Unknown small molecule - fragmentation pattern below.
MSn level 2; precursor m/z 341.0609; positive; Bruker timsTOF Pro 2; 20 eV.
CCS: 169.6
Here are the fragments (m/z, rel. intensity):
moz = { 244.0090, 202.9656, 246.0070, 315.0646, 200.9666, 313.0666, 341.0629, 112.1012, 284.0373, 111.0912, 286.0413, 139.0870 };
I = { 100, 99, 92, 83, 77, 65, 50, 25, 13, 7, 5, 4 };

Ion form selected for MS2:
[M+H]+
Looking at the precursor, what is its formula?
C13H18BrN4O2+
Q: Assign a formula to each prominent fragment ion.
313.0666 C12H18BrN4O+, 284.0373 C11H15BrN3O+, 244.0090 C8H11BrN3O+, 200.9666 C6H6BrN2O+, 139.0870 C7H11N2O+, 112.1012 C6H12N2+, 111.0912 C6H11N2+
What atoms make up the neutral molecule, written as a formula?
C13H17BrN4O2
Detected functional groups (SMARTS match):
amide; lactam; piperazine; pyrazole; aryl bromide
Structure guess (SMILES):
CCn1cc(Br)c(C(=O)N2CCN(C3CC3)C(=O)C2)n1
